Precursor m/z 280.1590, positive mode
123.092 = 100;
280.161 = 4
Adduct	[M+H]+
Candidate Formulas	C13H21N5S (-0.2 ppm), C10H19F2N5O2 (+3.7 ppm), C10H22FN5OS (-4.2 ppm); 7 CHNOPSFCl formulas within 5 ppm
Formula	C13H21N5S
Fragments	123.092 C7H11N2+
Rdbe	6
Smiles	Cc1c(CNc2nc(C(C)(C)C)ns2)c(C)nn1C
Instrument	Orbitrap ID-X
Collision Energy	20% (normalized)
